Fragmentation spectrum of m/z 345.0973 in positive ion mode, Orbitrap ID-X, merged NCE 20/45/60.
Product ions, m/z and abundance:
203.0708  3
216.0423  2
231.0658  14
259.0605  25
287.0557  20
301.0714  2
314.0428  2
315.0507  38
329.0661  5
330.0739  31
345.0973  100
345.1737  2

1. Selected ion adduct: [M+H]+
2. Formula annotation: C18H16O7
3. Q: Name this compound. Pachypodol
4. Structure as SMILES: COc1cc(O)c2c(=O)c(OC)c(-c3ccc(O)c(OC)c3)oc2c1
5. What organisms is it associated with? Pogostemon cablin, Physalis coztomatl, Melicope viticina and others
